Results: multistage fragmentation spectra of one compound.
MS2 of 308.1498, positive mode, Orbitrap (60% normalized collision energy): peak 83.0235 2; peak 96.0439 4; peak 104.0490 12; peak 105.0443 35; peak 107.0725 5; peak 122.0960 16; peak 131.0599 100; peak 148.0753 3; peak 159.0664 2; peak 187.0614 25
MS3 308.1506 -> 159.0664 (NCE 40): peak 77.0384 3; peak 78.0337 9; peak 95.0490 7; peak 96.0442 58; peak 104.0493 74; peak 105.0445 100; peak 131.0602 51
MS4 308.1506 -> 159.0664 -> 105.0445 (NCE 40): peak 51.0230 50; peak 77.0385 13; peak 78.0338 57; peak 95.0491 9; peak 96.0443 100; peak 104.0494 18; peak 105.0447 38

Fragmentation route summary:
C17H18N5O+ -(C9H11NO)-> C8H7N4+ -(C2H2N2)-> C6H5N2+
- Precursor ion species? [M+H]+
- Which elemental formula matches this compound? C17H17N5O
- Candidate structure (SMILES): Cc1cc(C)cc(NC(=O)Cc2nc(-c3ccccn3)n[nH]2)c1
- Name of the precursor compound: N~1~-(3,5-DIMETHYLPHENYL)-2-[3-(2-PYRIDYL)-1H-1,2,4-TRIAZOL-5-YL]ACETAMIDE
